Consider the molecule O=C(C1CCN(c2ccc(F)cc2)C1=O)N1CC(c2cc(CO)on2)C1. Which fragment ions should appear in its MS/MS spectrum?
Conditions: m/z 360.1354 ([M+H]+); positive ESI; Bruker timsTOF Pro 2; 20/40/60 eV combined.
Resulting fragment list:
360.136 100% C18H19FN3O4+
155.082 83%
206.062 60% C11H9FNO2+
178.067 48% C10H9FNO+
126.056 31%
122.041 24% C7H5FN+
150.072 17% C9H9FN+
135.049 7% C8H6FN+
